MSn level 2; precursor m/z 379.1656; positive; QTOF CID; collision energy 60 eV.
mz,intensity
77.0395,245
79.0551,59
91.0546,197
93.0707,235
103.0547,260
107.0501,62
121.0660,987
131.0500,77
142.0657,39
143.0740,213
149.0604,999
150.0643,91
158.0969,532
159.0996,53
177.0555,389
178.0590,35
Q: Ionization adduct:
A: [M+H]+
Q: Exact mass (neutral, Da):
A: 378.1580
Q: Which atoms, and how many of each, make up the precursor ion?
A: C22H23N2O4+
Q: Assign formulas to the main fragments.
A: 158.0969 C11H12N+; 149.0604 C9H9O2+; 121.0660 C8H9O+
Q: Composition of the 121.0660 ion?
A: C8H9O+
Q: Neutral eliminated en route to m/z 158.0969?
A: C11H11NO4
Q: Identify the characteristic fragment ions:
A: 91.0546 = benzyl/tropylium, 77.0395 = phenyl
Q: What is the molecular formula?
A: C22H22N2O4
Q: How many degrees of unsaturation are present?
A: 13
Q: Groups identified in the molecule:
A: carboxylic acid; amide; benzene ring; indole
Q: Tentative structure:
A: c12ccc(C(NC(=O)Cc3c[nH]c4c(CC)cccc34)C(=O)O)cc1CCO2
